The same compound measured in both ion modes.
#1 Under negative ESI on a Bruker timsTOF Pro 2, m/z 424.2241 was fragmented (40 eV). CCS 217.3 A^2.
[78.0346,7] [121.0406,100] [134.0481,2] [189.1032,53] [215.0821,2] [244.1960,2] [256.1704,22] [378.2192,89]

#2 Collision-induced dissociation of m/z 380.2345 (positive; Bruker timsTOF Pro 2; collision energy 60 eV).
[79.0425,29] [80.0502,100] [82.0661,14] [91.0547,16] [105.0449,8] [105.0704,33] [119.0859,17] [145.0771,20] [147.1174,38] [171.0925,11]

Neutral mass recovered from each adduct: 379.2259 from 424.2241 as [M+HCOO]-, 379.2272 from 380.2345 as [M+H]+.
FORMULA: C23H29N3O2
FRAGMENTS: from the [M+H]+ precursor, 147.1174 C11H15+; 145.0771 C9H9N2+; 105.0704 C8H9+; 80.0502 C5H6N+; 79.0425 C5H5N+
SMILES: C1CC(C(=O)NC(C)c2ccc(C(C)C)cc2)CCN1C(=O)c1ccncc1
